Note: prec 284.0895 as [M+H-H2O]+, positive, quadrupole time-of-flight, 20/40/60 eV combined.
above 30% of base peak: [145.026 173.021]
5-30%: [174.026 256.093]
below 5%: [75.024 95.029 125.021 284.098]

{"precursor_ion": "C14H13F3NO2+", "fragments": "256.093 C13H13F3NO+, 173.021 C8H4F3O+, 145.026 C7H4F3+", "formula": "C14H14F3NO3", "smiles": "O=C(O)C1CCCN(C(=O)c2ccc(C(F)(F)F)cc2)C1"}
